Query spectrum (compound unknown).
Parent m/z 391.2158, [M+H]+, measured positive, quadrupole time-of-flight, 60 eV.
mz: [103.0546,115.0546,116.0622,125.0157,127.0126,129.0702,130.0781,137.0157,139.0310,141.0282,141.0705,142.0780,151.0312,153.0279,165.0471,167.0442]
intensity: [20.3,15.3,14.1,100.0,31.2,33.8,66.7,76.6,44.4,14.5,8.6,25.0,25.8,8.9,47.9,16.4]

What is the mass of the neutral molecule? 390.2074
The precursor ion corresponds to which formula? C22H32ClN2O2+
Fragmentation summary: 165.0471 C10H10Cl+, 139.0310 C8H8Cl+, 137.0157 C8H6Cl+, 130.0781 C10H10+, 125.0157 C7H6Cl+
What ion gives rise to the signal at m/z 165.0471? C10H10Cl+
Which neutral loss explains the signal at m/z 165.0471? C12H22N2O2
Peaks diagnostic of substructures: 125.0157 = chlorobenzyl
Molecular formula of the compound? C22H31ClN2O2
Unsaturation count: 8
Functional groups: amide, tertiary amine, benzene ring, piperazine, aryl chloride
Structure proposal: O=C(N1CCN(C2CCCCC2)CC1)C1(c2ccc(Cl)cc2)CCOCC1
